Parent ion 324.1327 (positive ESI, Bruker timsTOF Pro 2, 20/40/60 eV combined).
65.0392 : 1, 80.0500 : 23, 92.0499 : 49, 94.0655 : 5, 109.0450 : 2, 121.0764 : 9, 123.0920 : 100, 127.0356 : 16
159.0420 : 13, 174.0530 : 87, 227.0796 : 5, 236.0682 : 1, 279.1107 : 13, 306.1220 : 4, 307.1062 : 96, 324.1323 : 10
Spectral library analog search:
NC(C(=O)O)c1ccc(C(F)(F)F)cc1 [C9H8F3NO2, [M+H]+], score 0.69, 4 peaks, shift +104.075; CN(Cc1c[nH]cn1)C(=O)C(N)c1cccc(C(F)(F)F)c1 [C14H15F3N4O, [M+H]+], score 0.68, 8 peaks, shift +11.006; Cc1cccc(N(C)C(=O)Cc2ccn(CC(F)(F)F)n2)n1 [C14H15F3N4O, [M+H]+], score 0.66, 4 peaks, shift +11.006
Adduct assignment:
[M+H]+
Chemical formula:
C16H16F3N3O
Major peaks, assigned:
307.1062 C16H14F3N2O+; 279.1107 C15H14F3N2+; 174.0530 C8H7F3N+; 159.0420 C8H6F3+; 127.0356 C7H5F2+; 123.0920 C7H11N2+; 92.0499 C6H6N+; 80.0500 C5H6N+
Key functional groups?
amide, primary amine, benzene ring, pyridine, trifluoromethyl
What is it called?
2-amino-N-methyl-N-[(pyridin-2-yl)methyl]-2-[3-(trifluoromethyl)phenyl]acetamide
Propose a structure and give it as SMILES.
CN(Cc1ccccn1)C(=O)C(N)c1cccc(C(F)(F)F)c1
